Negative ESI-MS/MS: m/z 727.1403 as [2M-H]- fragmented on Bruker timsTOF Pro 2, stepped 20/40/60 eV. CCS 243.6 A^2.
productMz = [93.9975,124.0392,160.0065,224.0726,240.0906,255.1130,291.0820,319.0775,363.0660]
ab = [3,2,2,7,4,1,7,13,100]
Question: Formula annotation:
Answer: C16H16N2O6S
Question: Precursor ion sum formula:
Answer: C32H31N4O12S2-
Question: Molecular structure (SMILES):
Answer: CNS(=O)(=O)c1ccc(C(=O)N2Cc3ccccc3CC2C(=O)O)o1
